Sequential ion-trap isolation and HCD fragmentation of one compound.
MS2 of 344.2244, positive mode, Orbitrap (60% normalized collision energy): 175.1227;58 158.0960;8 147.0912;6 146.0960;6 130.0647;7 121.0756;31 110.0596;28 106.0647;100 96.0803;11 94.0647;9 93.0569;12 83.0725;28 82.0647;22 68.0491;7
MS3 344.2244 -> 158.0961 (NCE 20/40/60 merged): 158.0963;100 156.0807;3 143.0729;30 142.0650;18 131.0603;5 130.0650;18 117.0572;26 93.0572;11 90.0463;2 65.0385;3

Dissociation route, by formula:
C19H27FN5+ -(C8H15FN4)-> C11H12N+
{"adduct": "[M+H]+", "formula": "C19H26FN5", "smiles": "CC(C)c1ncnc(N(C)C2CCCN(Cc3ccccn3)C2)c1F"}
